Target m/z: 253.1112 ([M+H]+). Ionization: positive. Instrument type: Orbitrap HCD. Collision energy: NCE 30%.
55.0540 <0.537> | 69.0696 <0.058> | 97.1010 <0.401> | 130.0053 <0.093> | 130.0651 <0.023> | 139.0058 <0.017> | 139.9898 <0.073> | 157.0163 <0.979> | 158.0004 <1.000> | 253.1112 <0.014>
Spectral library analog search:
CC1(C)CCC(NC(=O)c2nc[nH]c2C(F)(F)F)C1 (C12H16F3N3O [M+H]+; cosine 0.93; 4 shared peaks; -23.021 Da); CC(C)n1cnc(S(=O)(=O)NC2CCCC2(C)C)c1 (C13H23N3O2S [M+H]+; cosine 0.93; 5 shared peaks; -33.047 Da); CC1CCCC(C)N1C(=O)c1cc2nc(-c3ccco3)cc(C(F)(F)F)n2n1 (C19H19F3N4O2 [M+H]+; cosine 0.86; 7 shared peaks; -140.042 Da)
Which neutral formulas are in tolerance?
C8H14F2N4O3 (+2.1 ppm), C10H20O5S (+3.1 ppm), C13H17ClN2O (+3.9 ppm), C12H17N2O2P (+4.6 ppm); 9 CHNOPSFCl formulas within 5 ppm
From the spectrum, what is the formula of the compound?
C13H17ClN2O
What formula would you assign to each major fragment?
157.0163 C6H6ClN2O+, 139.9898 C6H3ClNO+, 97.1010 C7H13+, 69.0696 C5H9+, 55.0540 C4H7+
functional_groups:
amide, pyridine, aryl chloride
Best-matching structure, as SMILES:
N(C(=O)c1ncccc1Cl)C(C)C1CCCC1
